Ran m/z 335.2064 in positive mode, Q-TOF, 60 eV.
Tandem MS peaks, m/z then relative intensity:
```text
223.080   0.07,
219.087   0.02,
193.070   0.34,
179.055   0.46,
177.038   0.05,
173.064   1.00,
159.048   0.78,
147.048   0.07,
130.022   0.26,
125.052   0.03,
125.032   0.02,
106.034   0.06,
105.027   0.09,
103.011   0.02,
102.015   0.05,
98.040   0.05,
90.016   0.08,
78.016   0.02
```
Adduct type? [M+H]+
Top-ranked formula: C15H25F3N4O
In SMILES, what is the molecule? CC(C)Cn1c(CC(F)(F)F)nnc1N1CCOC(C(C)C)C1
